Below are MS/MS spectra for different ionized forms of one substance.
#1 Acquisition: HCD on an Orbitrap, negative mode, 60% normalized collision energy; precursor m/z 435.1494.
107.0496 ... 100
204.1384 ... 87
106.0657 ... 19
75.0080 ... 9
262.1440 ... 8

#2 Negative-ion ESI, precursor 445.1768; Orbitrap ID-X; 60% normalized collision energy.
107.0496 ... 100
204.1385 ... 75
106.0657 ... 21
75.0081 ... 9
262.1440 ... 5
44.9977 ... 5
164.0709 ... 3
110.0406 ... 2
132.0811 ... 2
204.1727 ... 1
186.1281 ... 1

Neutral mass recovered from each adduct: 400.1800 from 435.1494 as [M+Cl]-, 400.1786 from 445.1768 as [M+HCOO]-.
Formula: C22H25FN2O4
Fragments: from the [M+Cl]- precursor, 262.1440 C15H20NO3-, 204.1384 C13H18NO-, 107.0496 C7H7O-, 106.0657 C7H8N-
Smiles: Cc1cccc(OCC(=O)NC2CCCC(OC(=O)Nc3ccc(F)cc3)C2)c1
